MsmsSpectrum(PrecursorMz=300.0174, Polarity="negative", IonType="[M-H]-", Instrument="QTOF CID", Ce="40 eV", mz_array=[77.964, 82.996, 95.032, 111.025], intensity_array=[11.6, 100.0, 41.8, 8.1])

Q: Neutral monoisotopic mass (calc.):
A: 301.0243
Q: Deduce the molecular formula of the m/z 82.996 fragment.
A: C4H3S-
Q: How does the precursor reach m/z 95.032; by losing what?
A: C6H7NO3S2
Q: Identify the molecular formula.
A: C12H12FNO3S2
Q: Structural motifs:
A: methoxy; sulfonamide; benzene ring; thiophene; aryl fluoride
Q: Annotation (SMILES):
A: COc1cc(F)ccc1S(=O)(=O)NCc1cccs1
Q: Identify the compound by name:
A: 4-fluoro-2-methoxy-N-[(thiophen-2-yl)methyl]benzene-1-sulfonamide
